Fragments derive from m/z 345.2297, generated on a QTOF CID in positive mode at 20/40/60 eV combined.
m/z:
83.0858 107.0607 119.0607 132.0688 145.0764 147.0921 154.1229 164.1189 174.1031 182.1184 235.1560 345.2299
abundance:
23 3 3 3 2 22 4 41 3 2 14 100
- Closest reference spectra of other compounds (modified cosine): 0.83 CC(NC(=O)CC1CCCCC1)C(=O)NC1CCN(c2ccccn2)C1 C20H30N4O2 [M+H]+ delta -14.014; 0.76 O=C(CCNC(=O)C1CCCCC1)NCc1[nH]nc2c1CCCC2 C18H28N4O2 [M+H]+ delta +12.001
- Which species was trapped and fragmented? [M+H]+
- Exact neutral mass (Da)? 344.2212
- Top-ranked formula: C19H28N4O2
- What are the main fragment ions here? 235.1560 C12H19N4O+, 174.1031 C10H12N3+, 164.1189 C9H14N3+, 154.1229 C9H16NO+, 147.0921 C9H11N2+, 119.0607 C7H7N2+, 107.0607 C6H7N2+, 83.0858 C6H11+
- Common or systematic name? 2-(cyclohexylformamido)-N-[1-(pyridin-2-yl)pyrrolidin-3-yl]propanamide
- Suggested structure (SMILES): CC(NC(=O)C1CCCCC1)C(=O)NC1CCN(c2ccccn2)C1
